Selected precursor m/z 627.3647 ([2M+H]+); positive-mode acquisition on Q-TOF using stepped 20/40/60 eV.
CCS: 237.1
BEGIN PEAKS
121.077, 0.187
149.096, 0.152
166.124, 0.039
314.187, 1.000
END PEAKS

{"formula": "C18H23N3O2", "fragments": "314.187 C18H24N3O2+; 166.124 C10H16NO+; 149.096 C10H13O+; 121.077 C7H9N2+", "smiles": "Cc1cc(CCNC(=O)C2CCCc3[nH]ncc32)cc(C)c1O", "name": "N-[2-(4-hydroxy-3,5-dimethylphenyl)ethyl]-4,5,6,7-tetrahydro-1H-indazole-4-carboxamide"}
